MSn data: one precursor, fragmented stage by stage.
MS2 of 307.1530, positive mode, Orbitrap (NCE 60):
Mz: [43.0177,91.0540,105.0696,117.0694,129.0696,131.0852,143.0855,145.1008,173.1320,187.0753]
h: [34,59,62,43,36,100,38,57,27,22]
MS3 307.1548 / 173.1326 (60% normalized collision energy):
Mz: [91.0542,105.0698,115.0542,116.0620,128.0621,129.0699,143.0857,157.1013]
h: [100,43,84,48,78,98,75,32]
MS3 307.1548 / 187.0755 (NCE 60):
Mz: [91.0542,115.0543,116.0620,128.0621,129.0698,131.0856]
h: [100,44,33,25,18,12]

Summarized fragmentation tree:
C17H23O5+, minus C4H6O5 gives C13H17+
C17H23O5+, minus C5H12O3 gives C12H11O2+
Adduct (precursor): [M+H]+
What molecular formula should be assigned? C17H22O5
Chemical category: Prenol lipids / Terpene lactones
Which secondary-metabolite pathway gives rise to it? Terpenoids; Sesquiterpenoids; Eudesmane sesquiterpenoids
Proper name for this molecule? (9a-hydroxy-3,8a-dimethyl-5-methylidene-2-oxo-4,4a,6,7,8,9-hexahydrobenzo[f][1]benzofuran-8-yl) acetate
Canonical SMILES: O=C1OC2(O)CC3(C)C(OC(C)=O)CCC(=C)C3CC2=C1C
Which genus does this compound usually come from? Smyrnium
